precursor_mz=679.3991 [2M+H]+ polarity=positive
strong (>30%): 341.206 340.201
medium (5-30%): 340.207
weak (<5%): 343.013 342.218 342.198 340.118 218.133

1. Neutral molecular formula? C20H25N3O2
2. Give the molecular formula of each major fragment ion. 340.201 C20H26N3O2+
3. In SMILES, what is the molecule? CCc1ncncc1C(=O)N1CCC(Oc2ccc(C)c(C)c2)CC1
4. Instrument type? Bruker timsTOF Pro 2
5. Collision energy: 20 eV
